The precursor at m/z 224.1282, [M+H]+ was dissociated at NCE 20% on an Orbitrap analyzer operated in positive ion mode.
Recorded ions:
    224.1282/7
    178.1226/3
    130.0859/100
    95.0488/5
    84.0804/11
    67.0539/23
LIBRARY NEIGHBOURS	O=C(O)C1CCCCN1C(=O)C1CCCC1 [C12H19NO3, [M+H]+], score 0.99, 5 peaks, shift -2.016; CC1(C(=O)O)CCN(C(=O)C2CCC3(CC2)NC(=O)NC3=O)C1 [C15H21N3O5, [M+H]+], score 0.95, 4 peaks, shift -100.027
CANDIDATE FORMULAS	C12H17NO3 (+0.4 ppm), C10H19F2NS (+1.3 ppm), C7H18ClN5O (+4.2 ppm), C6H18N5O2P (+5.0 ppm); 5 CHNOPSFCl formulas within 5 ppm
FORMULA	C12H17NO3
GROUPS	carboxylic acid, amide, piperidine
SMILES	O=C(O)C1CCCCN1C(=O)C1CC=CC1
